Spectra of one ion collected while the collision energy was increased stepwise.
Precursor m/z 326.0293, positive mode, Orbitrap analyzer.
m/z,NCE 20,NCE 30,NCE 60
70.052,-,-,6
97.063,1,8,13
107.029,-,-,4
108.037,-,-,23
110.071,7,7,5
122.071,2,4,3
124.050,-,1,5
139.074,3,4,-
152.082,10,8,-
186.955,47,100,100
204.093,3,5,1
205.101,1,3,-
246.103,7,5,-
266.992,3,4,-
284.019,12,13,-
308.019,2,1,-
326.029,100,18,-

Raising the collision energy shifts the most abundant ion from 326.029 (C13H14BrFN3O+) to 186.955 (C7H5BrF+).
Selected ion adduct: [M+H]+. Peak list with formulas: 284.019 C11H12BrFN3+; 186.955 C7H5BrF+; 108.037 C7H5F+; 97.063 C4H7N3+. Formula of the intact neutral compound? C13H13BrFN3O. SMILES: CC(=O)N(Cc1cc(F)ccc1Br)c1cnn(C)c1.
